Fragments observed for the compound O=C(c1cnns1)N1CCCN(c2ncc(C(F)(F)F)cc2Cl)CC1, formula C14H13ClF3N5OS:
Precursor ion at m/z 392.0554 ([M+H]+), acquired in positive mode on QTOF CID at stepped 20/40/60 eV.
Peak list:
large (>30%) | 209.010 223.025 235.026 237.041 278.068 306.063 364.051 392.057 [C14H14ClF3N5OS+]
medium (5-30%) | 168.049 179.983 [C6H2ClF3N+] 280.082 [C11H14ClF3N3+] 322.040
